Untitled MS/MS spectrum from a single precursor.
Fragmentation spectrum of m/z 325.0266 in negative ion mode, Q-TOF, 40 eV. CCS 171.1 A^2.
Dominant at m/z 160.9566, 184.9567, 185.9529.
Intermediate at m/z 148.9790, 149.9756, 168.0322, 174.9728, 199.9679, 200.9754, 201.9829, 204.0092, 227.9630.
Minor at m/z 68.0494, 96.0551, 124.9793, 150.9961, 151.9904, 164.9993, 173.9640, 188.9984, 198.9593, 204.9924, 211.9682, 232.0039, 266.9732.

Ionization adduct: [M-H]-. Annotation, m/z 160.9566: C6H3Cl2O-. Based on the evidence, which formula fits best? C13H12Cl2N4O2. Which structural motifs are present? amide, benzene ring, aryl chloride. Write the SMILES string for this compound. CCn1nncc1C(=O)NC1COc2c1ccc(Cl)c2Cl. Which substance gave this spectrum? N-(6,7-dichloro-2,3-dihydro-1-benzofuran-3-yl)-1-ethyl-1H-1,2,3-triazole-5-carboxamide.
